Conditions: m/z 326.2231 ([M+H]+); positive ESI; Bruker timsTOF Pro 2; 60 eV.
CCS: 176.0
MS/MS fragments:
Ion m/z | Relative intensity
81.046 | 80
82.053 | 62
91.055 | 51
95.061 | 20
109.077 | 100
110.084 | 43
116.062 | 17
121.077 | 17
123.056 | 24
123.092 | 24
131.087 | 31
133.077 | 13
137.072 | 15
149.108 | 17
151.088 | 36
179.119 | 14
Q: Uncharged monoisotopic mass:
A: 325.2154
Q: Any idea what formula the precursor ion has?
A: C20H28N3O+
Q: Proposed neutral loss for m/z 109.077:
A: C14H19NO
Q: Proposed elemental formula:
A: C20H27N3O
Q: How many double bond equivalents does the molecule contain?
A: 9
Q: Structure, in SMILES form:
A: c1ccc2c(c1)CC(CNC1CCCOC1c1nccn1CC)C2
